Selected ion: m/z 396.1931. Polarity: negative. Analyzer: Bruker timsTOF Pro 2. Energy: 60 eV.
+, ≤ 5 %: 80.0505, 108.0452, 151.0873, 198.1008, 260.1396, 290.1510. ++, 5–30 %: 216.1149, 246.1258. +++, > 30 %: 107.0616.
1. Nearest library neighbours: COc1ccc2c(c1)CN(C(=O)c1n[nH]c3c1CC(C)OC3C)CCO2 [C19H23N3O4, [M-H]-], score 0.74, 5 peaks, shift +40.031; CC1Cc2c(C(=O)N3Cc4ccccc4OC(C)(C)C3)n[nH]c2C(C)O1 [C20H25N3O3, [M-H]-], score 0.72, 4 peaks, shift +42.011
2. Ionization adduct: [M-H]-
3. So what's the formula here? C22H27N3O4
4. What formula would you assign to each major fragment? 290.1510 C15H20N3O3-; 246.1258 C13H16N3O2-; 216.1149 C12H14N3O-; 151.0873 C8H11N2O-; 107.0616 C6H7N2-
5. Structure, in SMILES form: CC1Cc2c(C(=O)N3Cc4ccccc4OC4(CCOCC4)C3)n[nH]c2C(C)O1
